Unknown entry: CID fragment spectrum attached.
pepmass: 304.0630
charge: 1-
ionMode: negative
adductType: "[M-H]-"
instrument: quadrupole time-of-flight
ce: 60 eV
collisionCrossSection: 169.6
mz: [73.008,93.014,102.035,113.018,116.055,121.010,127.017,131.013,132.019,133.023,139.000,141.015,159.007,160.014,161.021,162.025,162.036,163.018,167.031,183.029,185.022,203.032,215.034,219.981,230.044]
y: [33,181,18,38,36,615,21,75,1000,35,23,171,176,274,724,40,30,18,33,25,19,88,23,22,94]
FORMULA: C13H14F3NO2S
SMILES: O=C(c1cccc(C(F)(F)F)c1O)N1CCCSCC1
NAME: 2-(1,4-thiazepane-4-carbonyl)-6-(trifluoromethyl)phenol
